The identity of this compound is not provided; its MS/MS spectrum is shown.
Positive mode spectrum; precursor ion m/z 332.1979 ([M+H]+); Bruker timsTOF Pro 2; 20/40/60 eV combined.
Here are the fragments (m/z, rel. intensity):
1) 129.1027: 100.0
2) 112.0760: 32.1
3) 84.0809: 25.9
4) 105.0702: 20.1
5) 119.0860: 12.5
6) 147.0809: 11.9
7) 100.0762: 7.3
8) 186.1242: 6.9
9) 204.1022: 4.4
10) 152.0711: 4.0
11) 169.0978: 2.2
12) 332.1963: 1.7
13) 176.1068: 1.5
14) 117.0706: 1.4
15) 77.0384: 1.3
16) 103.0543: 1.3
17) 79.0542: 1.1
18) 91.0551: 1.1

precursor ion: C18H26N3O3+
formula: C18H25N3O3
rdbe: 8
groups: amide, benzene ring, piperidine
smiles: Cc1ccc(CCC(=O)NCC(=O)N2CCCC(C(N)=O)C2)cc1
name: 1-{2-[3-(4-methylphenyl)propanamido]acetyl}piperidine-3-carboxamide
